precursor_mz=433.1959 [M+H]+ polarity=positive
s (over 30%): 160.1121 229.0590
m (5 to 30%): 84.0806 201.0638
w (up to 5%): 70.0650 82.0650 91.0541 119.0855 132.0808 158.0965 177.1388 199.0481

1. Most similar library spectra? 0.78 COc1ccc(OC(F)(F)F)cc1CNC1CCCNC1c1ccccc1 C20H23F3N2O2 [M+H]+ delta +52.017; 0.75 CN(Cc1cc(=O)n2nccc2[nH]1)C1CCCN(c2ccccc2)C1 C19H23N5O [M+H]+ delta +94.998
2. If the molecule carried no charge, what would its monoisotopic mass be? 432.1885
3. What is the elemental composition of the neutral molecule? C21H23F3N6O
4. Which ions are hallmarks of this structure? 91.0541 = benzyl/tropylium, 84.0806 = tetrahydropyridinium (piperidine type)
5. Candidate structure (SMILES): COc1ccc(-n2nnnc2C(F)(F)F)cc1CNC1CCCNC1c1ccccc1
6. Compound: Vofopitant
7. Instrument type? Orbitrap ID-X
8. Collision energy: 30% (normalized)
